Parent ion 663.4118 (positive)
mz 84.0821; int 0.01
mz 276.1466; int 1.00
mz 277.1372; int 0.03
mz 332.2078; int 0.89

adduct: [2M+H]+
formula: C17H25N5O2
smiles: CCc1cc(N2CCCCC2C(=O)OC(C)(C)C)n2ncnc2n1
instrument: Bruker timsTOF Pro 2
collision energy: 20/40/60 eV combined
ccs: 280.2
